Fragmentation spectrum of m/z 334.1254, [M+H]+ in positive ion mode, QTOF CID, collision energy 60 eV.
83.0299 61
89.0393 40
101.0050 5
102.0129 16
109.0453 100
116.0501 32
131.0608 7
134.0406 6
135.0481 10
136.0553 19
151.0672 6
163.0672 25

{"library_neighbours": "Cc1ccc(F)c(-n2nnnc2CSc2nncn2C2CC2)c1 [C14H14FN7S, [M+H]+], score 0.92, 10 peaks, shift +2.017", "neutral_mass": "333.1172", "formula": "C14H16FN7S", "precursor_ion": "C14H17FN7S+", "fragments": "109.0453 C7H6F+, 102.0129 C2H4N3S+, 101.0050 C2H3N3S+, 89.0393 C7H5+", "diagnostic_ions": "109.0453 = fluorobenzyl", "rdbe": "10", "name": "1-(2-fluoro-5-methylphenyl)-5-({[4-(propan-2-yl)-4H-1,2,4-triazol-3-yl]sulfanyl}methyl)-1H-1,2,3,4-tetrazole", "smiles": "Cc1ccc(F)c(-n2nnnc2CSc2nncn2C(C)C)c1"}
